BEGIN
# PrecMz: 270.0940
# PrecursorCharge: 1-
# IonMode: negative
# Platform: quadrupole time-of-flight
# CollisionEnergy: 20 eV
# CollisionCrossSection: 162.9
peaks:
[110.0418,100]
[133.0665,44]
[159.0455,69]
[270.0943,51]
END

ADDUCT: [M-H]-
FORMULA: C16H14FNO2
SMILES: O=C(Nc1ccc(F)cc1)C1CCOc2ccccc21
